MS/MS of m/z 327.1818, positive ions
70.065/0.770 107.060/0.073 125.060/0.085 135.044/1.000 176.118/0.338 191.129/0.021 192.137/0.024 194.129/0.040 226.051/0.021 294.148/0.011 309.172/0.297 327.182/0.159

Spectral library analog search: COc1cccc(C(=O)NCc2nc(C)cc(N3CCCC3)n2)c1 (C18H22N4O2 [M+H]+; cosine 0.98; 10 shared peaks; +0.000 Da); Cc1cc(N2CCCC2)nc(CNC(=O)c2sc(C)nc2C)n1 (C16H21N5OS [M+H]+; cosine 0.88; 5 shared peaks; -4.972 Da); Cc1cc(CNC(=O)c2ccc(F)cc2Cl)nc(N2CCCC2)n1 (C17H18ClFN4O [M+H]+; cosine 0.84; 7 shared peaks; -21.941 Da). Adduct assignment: [M+H]+. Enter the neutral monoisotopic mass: 326.1743. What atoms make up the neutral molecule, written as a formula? C18H22N4O2. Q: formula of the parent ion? C18H23N4O2+. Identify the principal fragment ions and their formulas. 309.172 C18H21N4O+; 125.060 C7H9O2+; 70.065 C4H8N+. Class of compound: Organoheterocyclic compounds > Azaspirodecane derivatives. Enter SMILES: Cc1cccc(-c2nnc(C)c(N3CCC4(CC3)OCCO4)n2)c1. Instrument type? Orbitrap ID-X. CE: NCE 45%.
